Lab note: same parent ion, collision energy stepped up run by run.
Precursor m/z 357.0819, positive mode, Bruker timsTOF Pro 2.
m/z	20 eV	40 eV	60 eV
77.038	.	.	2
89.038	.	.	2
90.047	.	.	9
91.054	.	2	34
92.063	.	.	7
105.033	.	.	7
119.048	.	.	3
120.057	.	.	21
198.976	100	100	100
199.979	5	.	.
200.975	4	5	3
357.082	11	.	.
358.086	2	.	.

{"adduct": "[M+H]+", "fragments": "198.976 C8H8BrO+; 120.057 C8H8O+; 91.054 C7H7+", "formula": "C15H21BrN2O3", "smiles": "C1(COC)(C(N)=O)CCCN1Cc1ccc(OC)cc1Br"}
